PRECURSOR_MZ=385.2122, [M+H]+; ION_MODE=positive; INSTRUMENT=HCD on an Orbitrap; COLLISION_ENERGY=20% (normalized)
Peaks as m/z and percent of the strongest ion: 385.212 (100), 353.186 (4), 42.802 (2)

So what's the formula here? C22H28N2O4. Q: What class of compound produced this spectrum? Organoheterocyclic compounds > Indolizidines. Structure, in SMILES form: CCC1CN2CCC3(C(=O)Nc4ccccc43)C2CC1C(=COC)C(=O)OC.
